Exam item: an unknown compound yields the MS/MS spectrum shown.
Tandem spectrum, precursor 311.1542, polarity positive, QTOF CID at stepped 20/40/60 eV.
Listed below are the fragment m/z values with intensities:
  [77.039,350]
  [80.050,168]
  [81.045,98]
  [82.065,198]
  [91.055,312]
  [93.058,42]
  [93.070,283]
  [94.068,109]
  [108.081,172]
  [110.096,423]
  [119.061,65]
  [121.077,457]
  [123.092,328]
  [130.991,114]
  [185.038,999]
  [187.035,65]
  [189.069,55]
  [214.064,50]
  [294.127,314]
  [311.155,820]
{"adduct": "[M+H]+", "formula": "C14H22N4O2S", "smiles": "NC1CC(NS(=O)(=O)c2cnn(CC3CC3)c2)C12CCC2", "name": "N-{3-aminospiro[3.3]heptan-1-yl}-1-(cyclopropylmethyl)-1H-pyrazole-4-sulfonamide"}
